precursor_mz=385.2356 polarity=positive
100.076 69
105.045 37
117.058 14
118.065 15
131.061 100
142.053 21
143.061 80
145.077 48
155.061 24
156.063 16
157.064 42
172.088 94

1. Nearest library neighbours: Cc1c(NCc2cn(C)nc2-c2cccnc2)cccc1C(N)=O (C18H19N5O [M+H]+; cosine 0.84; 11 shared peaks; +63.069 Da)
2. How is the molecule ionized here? [M+H]+
3. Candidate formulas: C17H29FN6O3 (-0.5 ppm), C12H30ClFN10O (+1.7 ppm), C20H28N6O2 (+2.5 ppm), C15H29ClN10 (+4.7 ppm); 53 CHNOPSFCl formulas within 10 ppm
4. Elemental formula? C20H28N6O2
5. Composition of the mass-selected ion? C20H29N6O2+
6. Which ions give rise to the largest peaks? 172.088 C10H10N3+, 145.077 C9H9N2+, 143.061 C9H7N2+, 131.061 C8H7N2+, 100.076 C5H10NO+
7. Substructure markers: 100.076 = methylene-morpholinium
8. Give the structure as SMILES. Cn1cc(CN2CCN(C(=O)CN3CCOCC3)CC2)c(-c2cccnc2)n1
9. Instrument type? Bruker timsTOF Pro 2
10. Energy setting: 60 eV
11. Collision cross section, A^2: 186.7
